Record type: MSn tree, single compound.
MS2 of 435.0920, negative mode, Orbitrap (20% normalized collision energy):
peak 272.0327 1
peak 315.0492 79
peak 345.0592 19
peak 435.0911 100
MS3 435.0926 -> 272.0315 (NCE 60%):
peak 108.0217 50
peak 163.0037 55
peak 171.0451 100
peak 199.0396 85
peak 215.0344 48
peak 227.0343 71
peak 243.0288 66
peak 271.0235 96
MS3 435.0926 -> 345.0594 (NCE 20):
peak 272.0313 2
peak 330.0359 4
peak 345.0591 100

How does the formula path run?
C20H19O11- -(C6H11O5)-> C14H8O6-
C20H19O11- -(C3H6O3)-> C17H13O8-
How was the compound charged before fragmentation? [M-H]-
What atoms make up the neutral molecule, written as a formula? C20H20O11
Name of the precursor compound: Irisxanthone
Structure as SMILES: COc1c(O)ccc2c(=O)c3c(O)c(C4OC(CO)C(O)C(O)C4O)c(O)cc3oc12
